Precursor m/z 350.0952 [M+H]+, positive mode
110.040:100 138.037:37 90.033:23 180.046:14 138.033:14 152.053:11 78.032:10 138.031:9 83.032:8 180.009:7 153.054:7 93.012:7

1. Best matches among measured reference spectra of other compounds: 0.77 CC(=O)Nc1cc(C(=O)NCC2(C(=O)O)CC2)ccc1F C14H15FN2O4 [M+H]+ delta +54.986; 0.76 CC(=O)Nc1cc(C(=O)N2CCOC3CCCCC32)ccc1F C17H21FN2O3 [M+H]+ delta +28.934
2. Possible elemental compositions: C11H16F5N3O2S (-1.2 ppm), C12H15N9S2 (-3.6 ppm), C16H16FN3O3S (-4.9 ppm), C16H17Cl2N5 (+5.2 ppm); 100 CHNOPSFCl formulas within 10 ppm
3. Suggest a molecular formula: C16H16FN3O3S
4. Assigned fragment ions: 180.046 C9H7FNO2+, 138.037 C7H8NS+, 110.040 C6H5FN+, 90.033 C6H4N+
5. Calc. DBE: 10
6. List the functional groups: amide, benzene ring, thiophene, aryl fluoride
7. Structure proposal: CC(=O)Nc1cc(C(=O)Nc2sc(C)c(C)c2C(N)=O)ccc1F
8. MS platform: Bruker timsTOF Pro 2
9. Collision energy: 60 eV
